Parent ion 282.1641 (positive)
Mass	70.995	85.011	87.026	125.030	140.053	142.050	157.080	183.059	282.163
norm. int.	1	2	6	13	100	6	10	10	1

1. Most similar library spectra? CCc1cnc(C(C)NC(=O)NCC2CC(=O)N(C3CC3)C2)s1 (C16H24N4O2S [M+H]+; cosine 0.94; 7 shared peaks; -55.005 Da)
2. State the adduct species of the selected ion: [M+H]+
3. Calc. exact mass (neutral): 281.1562
4. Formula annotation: C14H23N3OS
5. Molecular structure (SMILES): c1(CC)cnc(C(C)NC(=O)NCC2(CC)CC2)s1
6. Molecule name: 1-[1-(5-ethyl-1,3-thiazol-2-yl)ethyl]-3-[(1-ethylcyclopropyl)methyl]urea
7. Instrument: Bruker timsTOF Pro 2
8. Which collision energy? 20/40/60 eV combined
9. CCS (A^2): 170.2
